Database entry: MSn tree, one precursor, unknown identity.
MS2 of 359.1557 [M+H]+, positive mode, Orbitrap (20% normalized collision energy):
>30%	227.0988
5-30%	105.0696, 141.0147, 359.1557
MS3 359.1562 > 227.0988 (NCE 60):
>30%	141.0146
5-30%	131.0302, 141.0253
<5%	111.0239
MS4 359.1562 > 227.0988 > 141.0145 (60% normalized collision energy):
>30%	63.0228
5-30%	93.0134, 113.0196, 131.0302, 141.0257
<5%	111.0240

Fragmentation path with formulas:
C20H21F2N2O2+ -(C9H8O)-> C11H13F2N2O+ -(C4H10N2)-> C7H3F2O+
Q: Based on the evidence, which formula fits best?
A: C20H20F2N2O2
Q: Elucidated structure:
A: Cc1ccc(CC(=O)N2CCN(C(=O)c3ccc(F)cc3F)CC2)cc1
